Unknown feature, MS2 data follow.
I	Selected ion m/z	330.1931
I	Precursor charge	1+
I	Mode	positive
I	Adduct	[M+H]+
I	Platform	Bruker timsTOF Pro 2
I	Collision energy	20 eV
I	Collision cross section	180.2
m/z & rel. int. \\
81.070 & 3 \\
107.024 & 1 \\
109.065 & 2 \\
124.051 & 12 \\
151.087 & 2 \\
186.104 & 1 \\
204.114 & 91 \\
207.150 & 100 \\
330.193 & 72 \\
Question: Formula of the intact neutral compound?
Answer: C17H23N5O2
Question: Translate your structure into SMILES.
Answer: CC(C)(C)c1noc(C2(NC(=O)c3cnccn3)CCCCC2)n1
